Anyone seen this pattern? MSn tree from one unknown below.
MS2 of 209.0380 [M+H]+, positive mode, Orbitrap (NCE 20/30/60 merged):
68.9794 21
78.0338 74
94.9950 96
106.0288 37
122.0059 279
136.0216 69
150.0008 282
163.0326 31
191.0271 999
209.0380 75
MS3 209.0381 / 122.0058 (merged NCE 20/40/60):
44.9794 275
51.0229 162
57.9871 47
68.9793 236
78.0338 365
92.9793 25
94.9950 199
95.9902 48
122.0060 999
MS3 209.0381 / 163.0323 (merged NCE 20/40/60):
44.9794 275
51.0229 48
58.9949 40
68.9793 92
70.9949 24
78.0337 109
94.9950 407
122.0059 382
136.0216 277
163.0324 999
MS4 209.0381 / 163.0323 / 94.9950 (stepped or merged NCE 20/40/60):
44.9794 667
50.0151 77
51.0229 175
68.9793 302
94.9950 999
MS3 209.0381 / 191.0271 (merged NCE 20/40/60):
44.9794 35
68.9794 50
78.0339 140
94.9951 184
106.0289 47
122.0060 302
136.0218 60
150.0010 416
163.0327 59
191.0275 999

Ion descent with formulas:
C9H9N2O2S+, minus CH2O2 gives C8H7N2S+
C9H9N2O2S+, minus H2O gives C9H7N2OS+
Question: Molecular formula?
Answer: C9H8N2O2S
Question: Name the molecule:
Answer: 4-(2-methyl-1,3-thiazol-4-yl)-1H-pyrrole-3-carboxylic acid
Question: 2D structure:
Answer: Cc1nc(-c2c[nH]cc2C(=O)O)cs1
